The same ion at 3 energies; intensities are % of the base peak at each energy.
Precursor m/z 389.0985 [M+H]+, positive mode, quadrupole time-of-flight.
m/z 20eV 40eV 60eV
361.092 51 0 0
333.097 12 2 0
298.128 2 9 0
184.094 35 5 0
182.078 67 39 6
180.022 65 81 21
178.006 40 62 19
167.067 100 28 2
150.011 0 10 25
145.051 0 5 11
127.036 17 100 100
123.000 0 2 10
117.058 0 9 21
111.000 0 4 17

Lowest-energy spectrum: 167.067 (C10H9F2+) on top. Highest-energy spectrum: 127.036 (C7H5F2+) on top.
fragments: 184.094 C10H12F2N+, 182.078 C10H10F2N+, 167.067 C10H9F2+, 145.051 C7H5N4+, 127.036 C7H5F2+, 111.000 C6H4Cl+
formula: C19H15ClF2N4O
smiles: O=C(c1cn(-c2cccc(Cl)c2)nn1)N1CCC(c2c(F)cccc2F)C1
name: 1-(3-chlorophenyl)-4-[3-(2,6-difluorophenyl)pyrrolidine-1-carbonyl]-1H-1,2,3-triazole
